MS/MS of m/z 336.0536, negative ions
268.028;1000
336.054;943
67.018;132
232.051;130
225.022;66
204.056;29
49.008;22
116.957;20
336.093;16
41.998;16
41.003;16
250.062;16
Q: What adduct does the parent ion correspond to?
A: [M-H]-
Q: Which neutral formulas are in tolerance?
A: C8H18ClFN3O6P (+0.9 ppm), C8H10ClF2N9O2 (-1.6 ppm), C18H12ClN3O2 (-2.8 ppm), C11H8F5N5O2 (+3.1 ppm), C11H17ClF4NO2P (-3.8 ppm); 48 CHNOPSFCl formulas within 5 ppm
Q: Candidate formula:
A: C18H12ClN3O2
Q: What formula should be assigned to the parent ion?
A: C18H11ClN3O2-
Q: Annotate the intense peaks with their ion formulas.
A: 268.028 C14H7ClN3O-, 232.051 C14H6N3O-, 67.018 C4H3O-
Q: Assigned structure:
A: O=C(Nc1ccc(Cl)c(-c2nc3ccccc3[nH]2)c1)c1ccco1
Q: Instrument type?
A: Orbitrap ID-X
Q: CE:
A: stepped or merged NCE 20/45/60
